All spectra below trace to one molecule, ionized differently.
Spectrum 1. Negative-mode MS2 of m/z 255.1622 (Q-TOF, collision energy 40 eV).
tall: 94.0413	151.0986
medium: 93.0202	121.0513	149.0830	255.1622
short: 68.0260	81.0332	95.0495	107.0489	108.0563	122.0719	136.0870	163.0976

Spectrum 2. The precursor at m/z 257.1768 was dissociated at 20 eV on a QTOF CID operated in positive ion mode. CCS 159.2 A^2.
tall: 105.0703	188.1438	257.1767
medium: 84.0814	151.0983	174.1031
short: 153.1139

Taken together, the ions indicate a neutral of 256.1695 from 255.1622 as [M-H]-, 256.1695 from 257.1768 as [M+H]+.
{"formula": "C15H20N4", "fragments": "from the [M+H]+ precursor, 188.1438 C13H18N+; 153.1139 C7H13N4+; 151.0983 C7H11N4+; 105.0703 C8H9+; 84.0814 C5H10N+", "smiles": "Cc1ccccc1CN1CCCCC1c1nc[nH]n1"}
